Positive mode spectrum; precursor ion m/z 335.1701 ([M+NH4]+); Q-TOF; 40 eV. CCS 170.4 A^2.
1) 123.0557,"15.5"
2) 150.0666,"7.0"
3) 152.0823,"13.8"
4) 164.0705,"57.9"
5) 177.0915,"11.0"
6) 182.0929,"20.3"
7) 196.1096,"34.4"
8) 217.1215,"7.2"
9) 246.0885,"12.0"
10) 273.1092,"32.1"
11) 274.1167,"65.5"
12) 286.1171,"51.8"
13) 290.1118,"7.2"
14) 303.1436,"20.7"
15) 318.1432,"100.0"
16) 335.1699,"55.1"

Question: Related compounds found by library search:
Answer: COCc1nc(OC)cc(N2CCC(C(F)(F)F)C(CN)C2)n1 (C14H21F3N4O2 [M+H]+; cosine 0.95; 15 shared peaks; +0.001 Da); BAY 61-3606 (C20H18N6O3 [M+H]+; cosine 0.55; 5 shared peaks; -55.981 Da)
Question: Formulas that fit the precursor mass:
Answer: C9H24N3O7P (+3.4 ppm), C16H19N3O4 (-4.0 ppm), C8H21ClFN7O3 (-4.9 ppm); 40 CHNOPSFCl formulas within 10 ppm
Question: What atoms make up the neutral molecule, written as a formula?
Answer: C16H19N3O4
Question: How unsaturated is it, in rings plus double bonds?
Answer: 9
Question: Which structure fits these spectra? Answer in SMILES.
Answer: Cc1oc(CNC(=O)c2ccn(C3CCCC3)n2)cc1C(=O)O
